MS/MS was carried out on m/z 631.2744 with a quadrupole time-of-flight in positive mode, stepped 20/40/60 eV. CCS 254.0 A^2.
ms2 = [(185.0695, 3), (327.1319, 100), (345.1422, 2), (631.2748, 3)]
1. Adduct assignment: [2M+Na]+
2. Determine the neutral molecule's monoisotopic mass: 304.1423
3. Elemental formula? C16H20N2O4
4. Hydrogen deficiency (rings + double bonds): 8
5. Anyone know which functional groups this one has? carboxylic acid, amide, nitrile, benzene ring
6. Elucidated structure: CCOc1ccc(C#N)cc1NC(=O)CC(C)(C)CC(=O)O
